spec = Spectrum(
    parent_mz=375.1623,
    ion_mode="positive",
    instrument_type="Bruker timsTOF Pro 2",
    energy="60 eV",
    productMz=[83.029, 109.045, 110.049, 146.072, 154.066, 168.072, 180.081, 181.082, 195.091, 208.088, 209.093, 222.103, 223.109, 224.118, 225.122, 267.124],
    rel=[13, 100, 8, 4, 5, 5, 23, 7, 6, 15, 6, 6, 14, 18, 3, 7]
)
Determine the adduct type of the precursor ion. [M+H]+. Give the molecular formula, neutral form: C22H19FN4O. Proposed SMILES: Cc1nn(C)c2nc(-c3ccccc3)cc(C(=O)NCc3ccc(F)cc3)c12. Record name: N-[(4-fluorophenyl)methyl]-1,3-dimethyl-6-phenyl-1H-pyrazolo[3,4-b]pyridine-4-carboxamide.
